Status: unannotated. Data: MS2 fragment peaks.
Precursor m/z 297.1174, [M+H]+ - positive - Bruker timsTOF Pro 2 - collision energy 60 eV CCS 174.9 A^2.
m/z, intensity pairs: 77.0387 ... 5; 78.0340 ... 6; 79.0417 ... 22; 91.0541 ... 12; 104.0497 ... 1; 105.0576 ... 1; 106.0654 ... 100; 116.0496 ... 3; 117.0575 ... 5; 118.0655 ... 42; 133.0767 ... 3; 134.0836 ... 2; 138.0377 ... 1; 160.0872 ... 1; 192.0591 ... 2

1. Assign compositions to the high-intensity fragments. 106.0654 C7H8N+, 91.0541 C7H7+, 79.0417 C5H5N+, 78.0340 C5H4N+, 77.0387 C6H5+
2. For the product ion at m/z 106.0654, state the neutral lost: C9H9N3S
3. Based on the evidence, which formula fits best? C16H16N4S
4. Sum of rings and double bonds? 11
5. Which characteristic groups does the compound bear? thioether; benzene ring; pyridine
6. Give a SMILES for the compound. Cc1ccc(-c2nnc(SC(C)c3cccnc3)[nH]2)cc1
